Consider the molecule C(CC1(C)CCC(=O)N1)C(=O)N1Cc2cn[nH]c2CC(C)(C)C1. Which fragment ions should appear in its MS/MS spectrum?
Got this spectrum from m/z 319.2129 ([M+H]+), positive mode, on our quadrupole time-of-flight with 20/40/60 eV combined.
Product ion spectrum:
TALL [over 30%]	149.108,154.087,166.135,319.214
MEDIUM [5 to 30%]	81.071,95.061,109.067,111.081,137.061,137.108,274.192,301.203
SHORT [up to 5%]	79.055,81.046,123.092
CCS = 168.2
